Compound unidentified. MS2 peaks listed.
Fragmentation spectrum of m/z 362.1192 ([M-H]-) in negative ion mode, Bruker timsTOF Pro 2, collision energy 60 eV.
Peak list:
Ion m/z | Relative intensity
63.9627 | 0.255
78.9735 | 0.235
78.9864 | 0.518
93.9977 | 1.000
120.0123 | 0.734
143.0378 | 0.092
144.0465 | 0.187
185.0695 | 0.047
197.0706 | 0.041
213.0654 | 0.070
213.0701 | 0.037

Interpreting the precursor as [M-H]- gives M = 362.1192 + 1.0073, i.e. 363.1265 Da.
Neutral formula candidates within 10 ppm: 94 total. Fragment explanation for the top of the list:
C15H26NO5PS -1.3 ppm, 100%
C11H23F2N3O6S -3.0 ppm, 99%
C17H21N3O4S +3.3 ppm, 100%
Result: C17H21N3O4S (+3.3 ppm, RDBE 9). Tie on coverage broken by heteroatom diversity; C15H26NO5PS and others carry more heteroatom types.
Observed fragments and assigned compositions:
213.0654 C12H9N2O2-, loss of C5H11NO2S
144.0465 C9H6NO-, loss of C8H14N2O3S
120.0123 C3H6NO2S-, loss of C14H14N2O2
93.9977 CH4NO2S-, loss of C16H16N2O2
78.9864 CH3O2S-, loss of C16H17N3O2
78.9735 HNO2S-, loss of C17H19N2O2
63.9627 O2S-, loss of C17H20N3O2
Explained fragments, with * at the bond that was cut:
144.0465 *Oc1ccc2nc(*)ccc2c1
93.9977 *NS(C)(=O)=O
78.9864 *S(C)(=O)=O
78.9735 *NS(*)(=O)=O
The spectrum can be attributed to N-[1-(6-methoxyquinoline-2-carbonyl)piperidin-4-yl]methanesulfonamide, C17H21N3O4S, O=S(C)(=O)NC1CCN(C(=O)c2ccc3cc(OC)ccc3n2)CC1.
